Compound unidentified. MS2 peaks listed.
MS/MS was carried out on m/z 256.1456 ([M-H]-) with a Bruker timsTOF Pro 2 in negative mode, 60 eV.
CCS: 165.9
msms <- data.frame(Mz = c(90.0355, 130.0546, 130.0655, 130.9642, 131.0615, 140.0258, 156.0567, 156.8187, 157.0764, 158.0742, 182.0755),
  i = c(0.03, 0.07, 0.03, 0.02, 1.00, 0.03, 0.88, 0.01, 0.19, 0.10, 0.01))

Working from [M-H]-: M = 256.1456 + 1.0073 = 257.1529 Da.
Candidates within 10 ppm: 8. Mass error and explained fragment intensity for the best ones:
C15H19N3O +0.2 ppm, 99%
C13H24NO2P -6.2 ppm, 47%
C8H16FN9 +6.2 ppm, 93%
On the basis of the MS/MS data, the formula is C15H19N3O (+0.2 ppm; 8 rings and double bonds).
Assign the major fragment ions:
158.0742 C9H8N3-, loss of C6H10O
157.0764 C10H9N2-, loss of C5H9NO
156.0567 C9H6N3-, loss of C6H12O
140.0258 C8H2N3-, loss of C7H16O
131.0615 C8H7N2-, loss of C7H11NO
130.0546 C8H6N2-, loss of C7H12NO
Fragment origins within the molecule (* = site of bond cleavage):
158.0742 *Nc1ncnc2cc(C)ccc12
156.0567 *Nc1ncnc2cc(C)ccc12
140.0258 *Nc1ncnc2cc(*)ccc12
131.0615 *c1ccc2c(*)ncnc2c1
Candidate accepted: C1(O)CCC(Nc2ncnc3cc(C)ccc23)CC1, C15H19N3O.
